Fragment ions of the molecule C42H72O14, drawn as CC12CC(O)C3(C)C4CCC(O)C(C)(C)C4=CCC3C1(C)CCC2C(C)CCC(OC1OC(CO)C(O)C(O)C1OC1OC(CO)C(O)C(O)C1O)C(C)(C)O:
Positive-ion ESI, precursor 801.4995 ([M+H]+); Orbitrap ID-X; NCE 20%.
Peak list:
#mz	norm. int. %	Ion
85.0282	30	C4H5O2+
145.0494	79	C6H9O4+
163.0600	57	C6H11O5+
207.1743	19	C14H23O+
325.1127	27	C12H21O10+
423.3618	100	C30H47O+
441.3725	85	C30H49O2+
459.3825	30	C30H51O3+
